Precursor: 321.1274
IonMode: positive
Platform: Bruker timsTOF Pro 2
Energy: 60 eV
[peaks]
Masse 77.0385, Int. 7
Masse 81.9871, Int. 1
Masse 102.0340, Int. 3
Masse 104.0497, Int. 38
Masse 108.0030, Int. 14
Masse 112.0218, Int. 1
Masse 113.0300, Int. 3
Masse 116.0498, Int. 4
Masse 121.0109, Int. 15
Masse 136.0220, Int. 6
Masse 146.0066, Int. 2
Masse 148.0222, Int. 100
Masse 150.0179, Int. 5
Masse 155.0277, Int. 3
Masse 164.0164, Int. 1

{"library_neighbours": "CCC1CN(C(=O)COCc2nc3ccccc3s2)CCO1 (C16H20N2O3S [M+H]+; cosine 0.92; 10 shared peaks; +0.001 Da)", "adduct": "[M+H]+", "candidate_formulas": "C8H22ClFN6O2S (+1.2 ppm), C16H20N2O3S (+2.1 ppm), C19H16F4 (+4.1 ppm), C15H23Cl2FN2 (-6.6 ppm), C9H17FN8O2S (+6.9 ppm); 55 CHNOPSFCl formulas within 10 ppm", "formula": "C16H20N2O3S", "fragments": "148.0222 C8H6NS+; 136.0220 C7H6NS+; 77.0385 C6H5+", "groups": "amide; benzene ring; morpholine; thiazole", "smiles": "CC1CN(C(=O)COCc2nc3ccccc3s2)CC(C)O1"}
